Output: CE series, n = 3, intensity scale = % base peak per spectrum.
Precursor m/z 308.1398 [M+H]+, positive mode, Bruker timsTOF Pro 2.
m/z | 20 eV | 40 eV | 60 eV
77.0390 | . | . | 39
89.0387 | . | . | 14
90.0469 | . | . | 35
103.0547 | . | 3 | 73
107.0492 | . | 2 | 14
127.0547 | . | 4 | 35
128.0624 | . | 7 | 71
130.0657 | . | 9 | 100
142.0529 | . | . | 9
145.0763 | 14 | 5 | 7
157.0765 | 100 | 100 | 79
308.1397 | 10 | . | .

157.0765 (C10H9N2+) rules the low-energy spectrum, and 130.0657 (C9H8N+) rules the high-energy one.
{"fragments": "157.0765 C10H9N2+; 145.0763 C9H9N2+; 130.0657 C9H8N+; 107.0492 C7H7O+; 103.0547 C8H7+; 90.0469 C7H6+; 89.0387 C7H5+; 77.0390 C6H5+", "formula": "C18H17N3O2", "smiles": "O=C(Cc1ccccc1O)NCc1ccc(-n2cccn2)cc1"}
